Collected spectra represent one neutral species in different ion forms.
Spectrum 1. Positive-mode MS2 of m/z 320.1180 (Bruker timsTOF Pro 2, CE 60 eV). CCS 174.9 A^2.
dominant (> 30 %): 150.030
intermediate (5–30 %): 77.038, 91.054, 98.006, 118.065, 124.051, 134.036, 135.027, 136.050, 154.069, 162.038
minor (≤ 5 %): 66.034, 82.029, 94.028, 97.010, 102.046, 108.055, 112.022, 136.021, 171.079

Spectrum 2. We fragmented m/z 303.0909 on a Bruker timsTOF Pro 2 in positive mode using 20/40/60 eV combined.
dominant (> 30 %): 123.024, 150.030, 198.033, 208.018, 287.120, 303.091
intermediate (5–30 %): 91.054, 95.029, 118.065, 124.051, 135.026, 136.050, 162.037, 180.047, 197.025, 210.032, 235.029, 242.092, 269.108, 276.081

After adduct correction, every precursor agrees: 319.1107 from 320.1180 as [M+H]+; 319.1102 from 303.0909 as [M+H-NH3]+.
- Molecular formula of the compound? C14H17N5O2S
- Interpreted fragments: from the [M+H]+ precursor, 154.069 C8H12NS+, 150.030 C6H4N3O2+, 134.036 C6H4N3O+, 124.051 C5H6N3O+, 98.006 C4H4NS+
- Enter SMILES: Cn1cc(C(N)=O)c(NC(=O)c2scnc2C2CCCC2)n1
- Compound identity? N-(4-carbamoyl-1-methyl-1H-pyrazol-3-yl)-4-cyclopentyl-1,3-thiazole-5-carboxamide
